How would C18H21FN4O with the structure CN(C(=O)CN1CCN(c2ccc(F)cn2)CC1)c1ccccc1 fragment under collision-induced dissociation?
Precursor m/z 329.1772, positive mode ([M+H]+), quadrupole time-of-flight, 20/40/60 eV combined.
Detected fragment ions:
strong (>30%): 139.067 [C7H8FN2+] 165.083 [C9H10FN2+] 194.109 [C10H13FN3+] 329.178 [C18H22FN4O+]
medium (5-30%): 82.065 [C5H8N+] 96.025 [C5H3FN+] 113.052 [C5H6FN2+] 123.036 [C6H4FN2+] 137.051 [C7H6FN2+] 151.066 [C8H8FN2+] 163.067 [C9H8FN2+] 164.063 [C8H7FN3+] 179.086
weak (<5%): 98.084 [C5H10N2+] 112.056 120.081 [C8H10N+] 125.051 [C6H6FN2+] 136.050 149.051 [C8H6FN2+] 150.059 [C8H7FN2+]
